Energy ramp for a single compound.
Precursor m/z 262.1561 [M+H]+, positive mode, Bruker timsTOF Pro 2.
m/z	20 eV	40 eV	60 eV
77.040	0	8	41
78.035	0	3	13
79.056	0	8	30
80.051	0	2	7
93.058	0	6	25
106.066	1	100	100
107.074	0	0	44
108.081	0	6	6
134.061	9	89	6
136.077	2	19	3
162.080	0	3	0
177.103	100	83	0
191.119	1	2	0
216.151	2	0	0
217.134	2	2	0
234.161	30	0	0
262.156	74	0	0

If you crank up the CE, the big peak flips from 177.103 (C10H13N2O+) to 106.066 (C7H8N+).
Fragments: 234.161 C13H20N3O+, 177.103 C10H13N2O+, 136.077 C8H10NO+, 134.061 C8H8NO+, 107.074 C7H9N+, 106.066 C7H8N+, 93.058 C6H7N+, 78.035 C5H4N+
Formula: C14H19N3O2
Smiles: CCc1cncc(C(=O)N2CCNC(=O)C2CC)c1
